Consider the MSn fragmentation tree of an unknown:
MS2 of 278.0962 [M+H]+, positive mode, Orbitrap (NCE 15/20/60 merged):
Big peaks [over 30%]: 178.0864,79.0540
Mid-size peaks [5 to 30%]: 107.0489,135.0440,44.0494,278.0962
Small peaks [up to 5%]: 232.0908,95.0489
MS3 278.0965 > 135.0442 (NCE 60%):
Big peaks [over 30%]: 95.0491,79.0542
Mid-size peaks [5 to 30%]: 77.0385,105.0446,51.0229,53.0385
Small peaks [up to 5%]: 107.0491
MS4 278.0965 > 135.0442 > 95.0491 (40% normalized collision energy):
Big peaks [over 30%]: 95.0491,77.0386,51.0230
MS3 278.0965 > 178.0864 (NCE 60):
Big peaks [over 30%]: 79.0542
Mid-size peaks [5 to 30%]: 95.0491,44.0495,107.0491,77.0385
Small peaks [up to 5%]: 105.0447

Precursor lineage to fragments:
C13H16N3O2S+ -(C5H9N3S)-> C8H7O2+ -(C2O)-> C6H7O+
C13H16N3O2S+ -(C3H4N2S)-> C10H12NO2+
formula	C13H15N3O2S
smiles	Cc1nnc(CN(C)C(C(=O)O)c2ccccc2)s1
name	2-{methyl[(5-methyl-1,3,4-thiadiazol-2-yl)methyl]amino}-2-phenylacetic acid
